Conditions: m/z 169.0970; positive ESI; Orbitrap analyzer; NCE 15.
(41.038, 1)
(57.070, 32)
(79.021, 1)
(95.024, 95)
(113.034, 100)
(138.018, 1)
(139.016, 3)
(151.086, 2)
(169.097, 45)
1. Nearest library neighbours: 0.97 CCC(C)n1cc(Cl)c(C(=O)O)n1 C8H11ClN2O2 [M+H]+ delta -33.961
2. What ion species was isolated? [M+H]+
3. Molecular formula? C8H12N2O2
4. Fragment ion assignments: 113.034 C4H5N2O2+; 95.024 C4H3N2O+; 57.070 C4H9+
5. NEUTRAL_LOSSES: C4H8 (butene) to 113.034
6. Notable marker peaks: 57.070 = butyl cation
7. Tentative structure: CC(C)Cn1nccc1C(=O)O
8. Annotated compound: 1-ISOBUTYL-1H-PYRAZOLE-5-CARBOXYLIC ACID
